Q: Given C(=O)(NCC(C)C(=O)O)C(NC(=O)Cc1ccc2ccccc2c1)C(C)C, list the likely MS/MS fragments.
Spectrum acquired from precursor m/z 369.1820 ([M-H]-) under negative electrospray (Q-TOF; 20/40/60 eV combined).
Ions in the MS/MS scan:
big peaks (>30%) at m/z 115.0881 [C5H11N2O-], 141.0693 [C11H9-], 201.1245 [C9H17N2O3-], 369.1824 [C21H25N2O4-].
mid-size peaks (5-30%) at m/z 102.0558 [C4H8NO2-], 283.1454 [C17H19N2O2-].
small peaks (<5%) at m/z 98.0120, 167.0489 [C12H7O-], 266.1198 [C17H16NO2-].
CCS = 188.5
